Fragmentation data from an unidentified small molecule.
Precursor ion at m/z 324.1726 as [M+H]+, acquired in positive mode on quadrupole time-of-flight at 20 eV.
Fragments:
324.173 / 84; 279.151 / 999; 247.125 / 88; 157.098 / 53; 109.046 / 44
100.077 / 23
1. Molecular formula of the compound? C16H22FN3O3
2. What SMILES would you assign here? c1cc(CN(C)C(=O)CN2CC(OC)CC2C(N)=O)ccc1F
